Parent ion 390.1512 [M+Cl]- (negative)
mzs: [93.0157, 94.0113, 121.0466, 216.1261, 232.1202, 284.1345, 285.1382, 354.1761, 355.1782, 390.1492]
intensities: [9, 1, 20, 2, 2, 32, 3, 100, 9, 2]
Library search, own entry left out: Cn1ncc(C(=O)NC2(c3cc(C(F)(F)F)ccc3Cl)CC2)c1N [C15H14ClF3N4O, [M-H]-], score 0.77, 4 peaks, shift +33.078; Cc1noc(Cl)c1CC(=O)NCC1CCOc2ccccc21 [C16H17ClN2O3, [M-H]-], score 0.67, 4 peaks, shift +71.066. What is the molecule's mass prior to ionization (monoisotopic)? 355.1820. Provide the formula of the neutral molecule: C16H23F2N5O2. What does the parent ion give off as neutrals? ClH (hydrogen chloride) to 354.1761. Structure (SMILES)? Cc1nnc(C2CN(C)CC23CN(C(=O)C(F)(F)C2(O)CCC2)C3)[nH]1. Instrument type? Bruker timsTOF Pro 2. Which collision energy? 20/40/60 eV combined. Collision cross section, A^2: 186.7.
